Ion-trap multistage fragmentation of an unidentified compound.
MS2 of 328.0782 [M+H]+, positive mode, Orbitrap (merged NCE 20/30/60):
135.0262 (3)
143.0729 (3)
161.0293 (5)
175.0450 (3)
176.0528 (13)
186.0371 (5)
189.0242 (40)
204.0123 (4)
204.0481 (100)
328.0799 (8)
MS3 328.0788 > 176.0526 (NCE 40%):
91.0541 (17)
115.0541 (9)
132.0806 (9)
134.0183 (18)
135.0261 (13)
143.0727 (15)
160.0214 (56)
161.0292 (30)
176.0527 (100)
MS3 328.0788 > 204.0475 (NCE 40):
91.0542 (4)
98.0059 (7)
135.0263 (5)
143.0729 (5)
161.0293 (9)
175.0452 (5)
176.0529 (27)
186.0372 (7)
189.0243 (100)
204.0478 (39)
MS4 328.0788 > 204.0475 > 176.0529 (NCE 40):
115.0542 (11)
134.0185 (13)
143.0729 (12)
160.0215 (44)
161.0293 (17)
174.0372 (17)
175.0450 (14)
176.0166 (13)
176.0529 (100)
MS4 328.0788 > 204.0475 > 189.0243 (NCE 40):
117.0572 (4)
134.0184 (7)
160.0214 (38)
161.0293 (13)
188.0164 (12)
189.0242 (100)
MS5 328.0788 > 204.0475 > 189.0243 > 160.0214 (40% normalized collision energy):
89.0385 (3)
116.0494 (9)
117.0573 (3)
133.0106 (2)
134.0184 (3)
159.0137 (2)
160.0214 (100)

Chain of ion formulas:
C13H18N3O3S2+ -(C3H8N2O3S)-> C10H10NS+
C13H18N3O3S2+ -(C2H8N2O2S)-> C11H10NOS+ -(CO)-> C10H10NS+
C13H18N3O3S2+ -(C2H8N2O2S)-> C11H10NOS+ -(CH3)-> C10H7NOS+ -(CHO)-> C9H6NS+
formula	C13H17N3O3S2
smiles	Cc1ccc(C)n1-c1sccc1C(=O)NCCS(N)(=O)=O
